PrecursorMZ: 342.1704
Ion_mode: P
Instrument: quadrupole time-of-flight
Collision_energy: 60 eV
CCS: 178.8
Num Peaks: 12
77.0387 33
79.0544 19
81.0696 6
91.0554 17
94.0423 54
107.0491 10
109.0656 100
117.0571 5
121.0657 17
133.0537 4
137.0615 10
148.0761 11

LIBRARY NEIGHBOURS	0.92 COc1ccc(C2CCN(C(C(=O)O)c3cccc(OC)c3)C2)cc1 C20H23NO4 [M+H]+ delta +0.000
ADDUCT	[M+H]+
FORMULA	C20H23NO4
SMILES	COc1cccc(C(C(=O)O)N2CCC(c3ccccc3OC)C2)c1
